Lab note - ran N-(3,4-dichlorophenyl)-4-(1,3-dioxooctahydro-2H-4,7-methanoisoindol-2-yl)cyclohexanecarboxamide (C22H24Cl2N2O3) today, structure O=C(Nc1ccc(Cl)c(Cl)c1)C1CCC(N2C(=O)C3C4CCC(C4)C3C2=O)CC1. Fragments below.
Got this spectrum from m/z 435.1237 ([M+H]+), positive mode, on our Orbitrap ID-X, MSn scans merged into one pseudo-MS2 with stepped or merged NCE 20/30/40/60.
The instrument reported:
mz = [274.1436,246.1487,166.0862,148.0756,121.0647,120.0807,93.0698,81.0698];
height = [1.00,0.63,1.00,0.08,0.11,0.29,0.16,0.21];
